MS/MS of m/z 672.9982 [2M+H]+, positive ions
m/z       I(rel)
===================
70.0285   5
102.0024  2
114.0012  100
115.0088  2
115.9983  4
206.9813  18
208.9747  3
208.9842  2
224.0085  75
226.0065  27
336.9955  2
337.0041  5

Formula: C12H8ClF3N2O2S
Fragments: 224.0085 C8H6ClF3NO+, 114.0012 C4H4NOS+
Smiles: O=C(NCc1csc(=O)[nH]1)c1cc(Cl)cc(C(F)(F)F)c1
Instrument: Bruker timsTOF Pro 2
Collision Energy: 60 eV
Ccs: 220.8
